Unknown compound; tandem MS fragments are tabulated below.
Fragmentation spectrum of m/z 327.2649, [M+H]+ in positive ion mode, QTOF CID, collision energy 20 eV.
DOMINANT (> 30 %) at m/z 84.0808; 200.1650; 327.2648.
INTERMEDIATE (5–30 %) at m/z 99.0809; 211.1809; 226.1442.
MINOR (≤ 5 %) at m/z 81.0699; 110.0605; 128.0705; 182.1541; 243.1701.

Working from [M+H]+: M = 327.2649 - 1.0073 = 326.2576 Da.
Exam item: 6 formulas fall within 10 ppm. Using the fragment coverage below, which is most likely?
C18H34N2O3 +2.1 ppm, 99%
C16H31FN6 -5.5 ppm, 35%
C18H34F4 -6.3 ppm, 0%
C11H31FN8O2 +6.8 ppm, 1%
C13H32F2N6O -9.0 ppm, 0%
m/z 200.1650 -> C11H22NO2+ (from C18H34N2O3); no match within C16H31FN6.
With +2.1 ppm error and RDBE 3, C18H34N2O3 fits the fragments better than the alternatives.
Identify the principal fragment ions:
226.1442 C12H20NO3+, loss of C6H15N
211.1809 C12H23N2O+, loss of C6H12O2
200.1650 C11H22NO2+, loss of C7H13NO
110.0605 C6H8NO+, loss of C12H27NO2
99.0809 C6H11O+, loss of C12H24N2O2
84.0808 C5H10N+, loss of C13H25NO3; tetrahydropyridinium (piperidine type)
Best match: CC(NC(=O)N1CCC(OCC2CCCCO2)CC1)C(C)(C)C [C18H34N2O3]
